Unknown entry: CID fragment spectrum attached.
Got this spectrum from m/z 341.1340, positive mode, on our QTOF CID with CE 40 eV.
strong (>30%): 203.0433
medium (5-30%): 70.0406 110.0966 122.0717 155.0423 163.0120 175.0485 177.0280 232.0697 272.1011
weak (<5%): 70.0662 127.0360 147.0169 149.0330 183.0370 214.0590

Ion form [M+H]+; neutral M computed as 341.1340 - 1.0073 = 340.1267.
Elemental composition C14H15F3N6O (+2.3 ppm, RDBE 9), picked from 68 formulas within 10 ppm.
With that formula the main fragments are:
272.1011 C12H13F3N3O+, loss of C2H3N3
232.0697 C9H9F3N3O+, loss of C5H7N3
203.0433 C8H6F3N2O+, loss of C6H10N4
183.0370 C8H5F2N2O+, loss of C6H11FN4
177.0280 C6H4F3N2O+, loss of C8H12N4
175.0485 C7H6F3N2+, loss of C7H10N4O
163.0120 C5H2F3N2O+, loss of C9H14N4
122.0717 C6H8N3+, loss of C8H8F3N3O
70.0406 C2H4N3+, loss of C12H12F3N3O
Fragment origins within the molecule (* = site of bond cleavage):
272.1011 *C1(CNC(=O)c2cc(C(F)(F)F)nn2C2CC2)CC1
232.0697 *CNC(=O)c1cc(C(F)(F)F)nn1C1CC1
203.0433 *C(=O)c1cc(C(F)(F)F)nn1C1CC1
175.0485 *c1cc(C(F)(F)F)nn1C1CC1
With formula C14H15F3N6O, the structure that explains the spectrum is O=C(NCC1(n2cncn2)CC1)c1cc(C(F)(F)F)nn1C1CC1.
